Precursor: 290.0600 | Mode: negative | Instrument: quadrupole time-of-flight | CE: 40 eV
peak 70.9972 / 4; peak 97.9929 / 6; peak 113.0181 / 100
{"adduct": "[M-H]-", "formula": "C13H13N3O3S", "precursor_ion": "C13H12N3O3S-", "smiles": "Cc1cnc(NC(=O)NCc2ccc3c(c2)OCO3)s1"}
